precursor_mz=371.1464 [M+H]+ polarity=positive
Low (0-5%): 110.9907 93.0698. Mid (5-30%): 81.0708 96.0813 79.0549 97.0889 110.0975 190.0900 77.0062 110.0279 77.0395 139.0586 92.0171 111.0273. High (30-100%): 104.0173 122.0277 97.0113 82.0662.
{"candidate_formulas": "C17H26N2O3S2 (+1.7 ppm), C18H19FN6S (+4.1 ppm), C19H24F2O3S (-6.2 ppm), C16H25F3O4S (-9.3 ppm), C14H28ClFN4S2 (-9.9 ppm); 99 CHNOPSFCl formulas within 10 ppm", "formula": "C17H26N2O3S2", "groups": "sulfone; urea; thiophene", "smiles": "C1CS(=O)(=O)C2(CCC2)CCN1C(=O)NCC(C)(C)c1cccs1", "name": "N-[2-methyl-2-(thiophen-2-yl)propyl]-5,5-dioxo-5lambda6-thia-8-azaspiro[3.6]decane-8-carboxamide", "instrument": "Bruker timsTOF Pro 2", "collision_energy": "60 eV", "ccs": "179.3"}
